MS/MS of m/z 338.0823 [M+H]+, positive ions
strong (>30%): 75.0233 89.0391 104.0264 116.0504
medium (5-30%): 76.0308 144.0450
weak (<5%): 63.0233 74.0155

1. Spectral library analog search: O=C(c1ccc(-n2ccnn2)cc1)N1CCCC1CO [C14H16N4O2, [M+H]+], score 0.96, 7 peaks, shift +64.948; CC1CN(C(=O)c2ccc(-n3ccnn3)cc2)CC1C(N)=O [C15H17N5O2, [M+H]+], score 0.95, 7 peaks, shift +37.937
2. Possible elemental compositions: C17H14F3NOS (+0.6 ppm), C15H11N7OS (+1.3 ppm), C7H12F5N7OS (+1.8 ppm), C8H13F5N5O2P (+6.9 ppm), C17H9F2N5O (-7.4 ppm); 92 CHNOPSFCl formulas within 10 ppm
3. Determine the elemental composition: C15H11N7OS
4. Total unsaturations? 14
5. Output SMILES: n1(-c2ccc(C(=O)Nc3nnc(-c4cccs4)[nH]3)cc2)ccnn1
6. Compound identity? N-[5-(thiophen-2-yl)-4H-1,2,4-triazol-3-yl]-4-(1H-1,2,3-triazol-1-yl)benzamide
7. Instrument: Bruker timsTOF Pro 2
8. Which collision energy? 60 eV
9. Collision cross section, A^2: 183.6
